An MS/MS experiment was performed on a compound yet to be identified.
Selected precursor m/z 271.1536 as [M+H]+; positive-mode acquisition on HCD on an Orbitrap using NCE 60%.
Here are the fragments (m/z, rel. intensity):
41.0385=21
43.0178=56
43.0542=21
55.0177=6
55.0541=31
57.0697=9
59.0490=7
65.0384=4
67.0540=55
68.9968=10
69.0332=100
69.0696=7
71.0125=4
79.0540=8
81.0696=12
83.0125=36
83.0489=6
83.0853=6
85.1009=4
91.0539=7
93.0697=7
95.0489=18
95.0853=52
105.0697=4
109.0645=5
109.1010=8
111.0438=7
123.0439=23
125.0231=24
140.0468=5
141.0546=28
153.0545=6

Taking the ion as [M+H]+, the neutral mass is 271.1536 - 1.0073 = 270.1463 Da.
10 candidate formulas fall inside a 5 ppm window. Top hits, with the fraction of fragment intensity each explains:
C8H15FN10 -0.7 ppm, 43%
C14H22O5 -1.5 ppm, 100%
C15H23FOS +3.5 ppm, 76%
C15H26S2 -4.7 ppm, 43%
The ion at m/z 83.0125 discriminates the candidates: C14H22O5 gives C4H3O2+, while C15H23FOS offers no subformula.
Looks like C14H22O5 is the answer: fragments fit, -1.5 ppm, RDBE 4.
Subformula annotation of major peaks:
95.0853 C7H11+, loss of C7H12O5
83.0125 C4H3O2+, loss of C10H20O3
69.0332 C4H5O+, loss of C10H18O4
67.0540 C5H7+, loss of C9H16O5
43.0178 C2H3O+, loss of C12H20O4
Substructure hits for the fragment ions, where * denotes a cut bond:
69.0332 *CC(O)C(*)C
The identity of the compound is Cc1c(O)cc(CC(O)C(C)C(O)C(C)C)oc1=O, formula C14H22O5.
What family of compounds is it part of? Pyranones and derivatives
